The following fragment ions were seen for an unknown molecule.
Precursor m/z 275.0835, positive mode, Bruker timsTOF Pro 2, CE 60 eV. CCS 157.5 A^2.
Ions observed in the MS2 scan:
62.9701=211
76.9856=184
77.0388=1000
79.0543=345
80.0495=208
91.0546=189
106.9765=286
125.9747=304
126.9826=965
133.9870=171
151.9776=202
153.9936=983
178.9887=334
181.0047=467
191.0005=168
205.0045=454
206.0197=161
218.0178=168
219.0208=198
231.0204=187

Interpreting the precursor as [M+H-H2O]+ gives M = 275.0835 + 17.0033, i.e. 292.0868 Da.
Only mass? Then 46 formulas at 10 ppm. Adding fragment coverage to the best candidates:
C11H18Cl2N4O +3.5 ppm, 84%
C12H15F3N2OS +3.7 ppm, 95%
C10H18ClN4O2P +4.1 ppm, 85%
C9H14ClFN6O2 +5.8 ppm, 88%
C8H14FN6O3P +6.5 ppm, 84%
Top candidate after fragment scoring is C12H15F3N2OS at +3.7 ppm with RDBE 5.
Taking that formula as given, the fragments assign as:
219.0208 C8H6F3N2S+, loss of C4H8
205.0045 C7H4F3N2S+, loss of C5H10
181.0047 C5H4F3N2S+, loss of C7H10
178.9887 C5H2F3N2S+, loss of C7H12
153.9936 C4H3F3NS+, loss of C8H11N
151.9776 C4HF3NS+, loss of C8H13N
80.0495 C5H6N+, loss of C7H8F3NS
79.0543 C6H7+, loss of C6H7F3N2S
77.0388 C6H5+, loss of C6H9F3N2S
Pieces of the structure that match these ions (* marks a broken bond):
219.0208 *CCCN(C*)c1ncc(C(F)(F)F)s1
153.9936 *c1ncc(C(F)(F)F)s1
151.9776 *c1ncc(C(F)(F)F)s1
Everything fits 3-cyclopropyl-1-[5-(trifluoromethyl)-1,3-thiazol-2-yl]piperidin-3-ol, C12H15F3N2OS, SMILES OC1(C2CC2)CCCN(c2ncc(C(F)(F)F)s2)C1.
Note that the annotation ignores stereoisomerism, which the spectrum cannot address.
